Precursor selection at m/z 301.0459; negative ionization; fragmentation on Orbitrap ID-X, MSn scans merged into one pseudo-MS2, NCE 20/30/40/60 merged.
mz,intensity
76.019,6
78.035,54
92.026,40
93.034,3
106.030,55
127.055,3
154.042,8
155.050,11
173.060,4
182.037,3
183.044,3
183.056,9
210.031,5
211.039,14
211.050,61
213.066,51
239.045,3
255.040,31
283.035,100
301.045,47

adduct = [M-H]-
formula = C14H10N2O6
smiles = O=C(O)c1cc(N=Nc2ccc(O)c(C(=O)O)c2)ccc1O
name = Olsalazine
